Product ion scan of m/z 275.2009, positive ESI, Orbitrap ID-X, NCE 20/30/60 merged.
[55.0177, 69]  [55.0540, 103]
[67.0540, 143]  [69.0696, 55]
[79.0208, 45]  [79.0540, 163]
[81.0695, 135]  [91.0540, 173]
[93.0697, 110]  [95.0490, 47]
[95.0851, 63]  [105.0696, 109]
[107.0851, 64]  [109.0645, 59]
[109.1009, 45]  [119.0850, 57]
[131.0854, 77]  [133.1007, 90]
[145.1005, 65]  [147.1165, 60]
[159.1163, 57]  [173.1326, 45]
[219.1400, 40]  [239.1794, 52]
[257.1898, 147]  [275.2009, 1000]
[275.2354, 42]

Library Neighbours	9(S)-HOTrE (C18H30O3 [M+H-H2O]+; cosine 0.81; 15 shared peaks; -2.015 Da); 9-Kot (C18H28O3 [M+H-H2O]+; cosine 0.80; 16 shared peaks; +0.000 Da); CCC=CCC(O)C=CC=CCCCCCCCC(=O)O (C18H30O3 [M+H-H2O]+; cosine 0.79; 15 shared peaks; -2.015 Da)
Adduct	[M+H-H2O]+
Neutral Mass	292.2038
Formula	C18H28O3
Fragments	257.1898 C18H25O+; 105.0696 C8H9+; 93.0697 C7H9+; 91.0540 C7H7+; 81.0695 C6H9+; 79.0540 C6H7+; 67.0540 C5H7+; 55.0540 C4H7+
